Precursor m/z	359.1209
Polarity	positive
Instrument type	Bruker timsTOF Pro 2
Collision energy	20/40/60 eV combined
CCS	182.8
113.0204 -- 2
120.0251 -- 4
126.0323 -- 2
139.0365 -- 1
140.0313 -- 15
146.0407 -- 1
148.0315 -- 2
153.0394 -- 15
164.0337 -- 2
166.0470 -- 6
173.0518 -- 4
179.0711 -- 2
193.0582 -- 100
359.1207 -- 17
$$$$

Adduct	[M+H]+
Formula	C19H16F2N2O3
Groups	benzene ring, pyrazole, aryl fluoride
Smiles	Fc1cccc(F)c1-n1ccc(COc2ccc3c(c2)OCCCO3)n1
